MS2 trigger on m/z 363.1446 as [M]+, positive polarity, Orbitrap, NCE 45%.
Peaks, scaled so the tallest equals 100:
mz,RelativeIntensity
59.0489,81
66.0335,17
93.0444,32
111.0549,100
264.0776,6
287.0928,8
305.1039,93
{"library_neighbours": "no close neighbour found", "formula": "C20H19N4O3+", "precursor_ion": "C20H19N4O3+", "fragments": "305.1039 C17H13N4O2+; 287.0928 C17H11N4O+; 93.0444 C5H5N2+; 59.0489 C3H7O+", "name": "Sepantronium", "smiles": "[n+]1(Cc2cnccn2)c2c(n(CCOC)c1C)C(=O)c1ccccc1C2=O"}
